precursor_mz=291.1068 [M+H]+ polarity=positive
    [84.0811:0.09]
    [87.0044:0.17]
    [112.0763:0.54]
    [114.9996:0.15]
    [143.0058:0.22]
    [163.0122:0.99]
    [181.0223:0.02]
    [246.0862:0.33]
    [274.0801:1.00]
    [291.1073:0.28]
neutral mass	290.0991
formula	C11H13F3N4O2
name	1-[3-(trifluoromethyl)-1H-pyrazole-5-carbonyl]piperidine-3-carboxamide
smiles	NC(=O)C1CCCN(C(=O)c2cc(C(F)(F)F)[nH]n2)C1
instrument	Bruker timsTOF Pro 2
collision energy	stepped 20/40/60 eV
